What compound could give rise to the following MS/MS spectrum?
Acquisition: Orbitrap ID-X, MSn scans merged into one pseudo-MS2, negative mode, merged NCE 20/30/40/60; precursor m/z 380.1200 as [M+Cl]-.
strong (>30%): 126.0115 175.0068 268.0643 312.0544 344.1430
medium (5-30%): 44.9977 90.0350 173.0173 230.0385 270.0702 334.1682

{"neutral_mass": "345.1511", "fragments": "344.1430 C18H22N3O2S-; 270.0702 C14H12N3OS-; 173.0173 C9H5N2S-", "formula": "C18H23N3O2S", "rdbe": "9", "smiles": "CCCCOCCCN1CC(=O)C(c2nc3ccccc3s2)=C1N", "name": "(Chimeric precursor selection)"}
